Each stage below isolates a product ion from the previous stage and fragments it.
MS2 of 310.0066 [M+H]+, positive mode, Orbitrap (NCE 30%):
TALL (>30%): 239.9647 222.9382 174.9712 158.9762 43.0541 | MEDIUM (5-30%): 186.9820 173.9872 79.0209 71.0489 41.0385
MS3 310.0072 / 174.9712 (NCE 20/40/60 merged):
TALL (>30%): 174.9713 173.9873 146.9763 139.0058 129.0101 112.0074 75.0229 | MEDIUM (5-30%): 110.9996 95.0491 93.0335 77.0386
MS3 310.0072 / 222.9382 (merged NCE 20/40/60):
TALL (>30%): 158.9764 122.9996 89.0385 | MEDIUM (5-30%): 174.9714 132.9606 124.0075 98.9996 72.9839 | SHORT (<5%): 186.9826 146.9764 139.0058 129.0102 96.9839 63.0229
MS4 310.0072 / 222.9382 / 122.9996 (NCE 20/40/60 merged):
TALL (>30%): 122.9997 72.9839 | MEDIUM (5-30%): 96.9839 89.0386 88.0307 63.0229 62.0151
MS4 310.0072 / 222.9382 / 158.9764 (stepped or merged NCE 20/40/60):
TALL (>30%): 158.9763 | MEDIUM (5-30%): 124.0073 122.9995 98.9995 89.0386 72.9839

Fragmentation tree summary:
C11H14Cl2NO3S+, minus C4H9NO gives C7H5Cl2O2S+, minus ClHO2S gives C7H4Cl+
C11H14Cl2NO3S+, minus C4H9NO gives C7H5Cl2O2S+, minus O2S gives C7H5Cl2+
Question: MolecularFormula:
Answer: C11H13Cl2NO3S
Question: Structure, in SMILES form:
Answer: Cc1ccc(Cl)c(S(=O)(=O)NC(=O)C(C)C)c1Cl
